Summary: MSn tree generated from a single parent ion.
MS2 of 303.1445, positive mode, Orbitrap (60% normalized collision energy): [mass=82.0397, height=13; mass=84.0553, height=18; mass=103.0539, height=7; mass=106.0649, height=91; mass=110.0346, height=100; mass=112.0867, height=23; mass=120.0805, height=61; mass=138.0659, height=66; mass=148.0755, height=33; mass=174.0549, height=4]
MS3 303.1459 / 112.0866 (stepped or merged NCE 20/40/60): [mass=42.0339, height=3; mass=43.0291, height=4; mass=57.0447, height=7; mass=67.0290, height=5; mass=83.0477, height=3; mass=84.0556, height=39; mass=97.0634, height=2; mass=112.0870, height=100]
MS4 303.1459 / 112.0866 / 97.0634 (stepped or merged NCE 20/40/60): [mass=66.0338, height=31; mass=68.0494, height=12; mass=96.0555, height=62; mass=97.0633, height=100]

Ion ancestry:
C15H19N4O3+, minus C10H9NO3 gives C5H10N3+, minus CH3 gives C4H7N3+
{"adduct": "[M+H]+", "formula": "C15H18N4O3", "smiles": "c1ccc(NC(=O)Nc2ccn(CC)n2)cc1CCC(=O)O"}
